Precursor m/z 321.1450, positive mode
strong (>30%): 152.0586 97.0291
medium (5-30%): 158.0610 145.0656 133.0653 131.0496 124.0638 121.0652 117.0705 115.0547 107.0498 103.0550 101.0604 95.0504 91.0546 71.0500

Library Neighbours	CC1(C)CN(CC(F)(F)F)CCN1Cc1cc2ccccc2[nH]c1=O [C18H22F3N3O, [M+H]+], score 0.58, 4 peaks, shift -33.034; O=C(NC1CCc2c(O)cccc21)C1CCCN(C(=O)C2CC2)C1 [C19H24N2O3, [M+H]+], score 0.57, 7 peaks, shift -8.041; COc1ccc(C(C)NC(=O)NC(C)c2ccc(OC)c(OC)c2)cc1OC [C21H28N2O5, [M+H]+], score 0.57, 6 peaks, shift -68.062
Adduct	[M+H]+
Candidate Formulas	C16H20N2O5 (+1.6 ppm), C16H20F4O2 (-6.9 ppm), C9H20F4N6S (-9.1 ppm); 47 CHNOPSFCl formulas within 10 ppm
Formula	C16H20N2O5
Fragments	152.0586 C7H8N2O2+, 133.0653 C9H9O+, 124.0638 C6H8N2O+, 121.0652 C8H9O+, 117.0705 C9H9+, 115.0547 C9H7+, 107.0498 C7H7O+, 101.0604 C5H9O2+
Diagnostic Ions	107.0498 = hydroxybenzyl; 91.0546 = benzyl/tropylium
Smiles	COC1(c2nnc(COc3ccc(CCO)cc3)o2)CCOC1
Instrument	Bruker timsTOF Pro 2
Collision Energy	40 eV
Ccs	172.2
